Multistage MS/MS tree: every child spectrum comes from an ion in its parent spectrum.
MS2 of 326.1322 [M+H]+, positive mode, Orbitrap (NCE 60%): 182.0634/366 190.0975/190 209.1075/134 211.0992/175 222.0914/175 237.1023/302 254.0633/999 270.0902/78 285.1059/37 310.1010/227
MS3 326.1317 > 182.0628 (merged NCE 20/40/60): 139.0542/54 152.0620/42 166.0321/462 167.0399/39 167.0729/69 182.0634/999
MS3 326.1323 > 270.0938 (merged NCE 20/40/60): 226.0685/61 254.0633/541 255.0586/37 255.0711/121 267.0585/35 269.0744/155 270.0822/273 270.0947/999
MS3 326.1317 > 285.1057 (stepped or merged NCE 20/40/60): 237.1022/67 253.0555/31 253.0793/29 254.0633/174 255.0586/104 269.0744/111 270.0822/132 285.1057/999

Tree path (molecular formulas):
C18H20N3OS+ -(C2H4N2)-> C16H16NOS+
C18H20N3OS+ -(C2H3N)-> C16H17N2OS+
1. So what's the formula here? C18H19N3OS
2. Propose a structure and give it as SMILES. CNc1nc(-c2ccccc2)c(-c2ncc(C)c(OC)c2C)s1
3. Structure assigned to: N-[5-(4-methoxy-3,5-dimethyl-2-pyridinyl)-4-phenyl-1,3-thiazol-2-yl]-N-methylamine
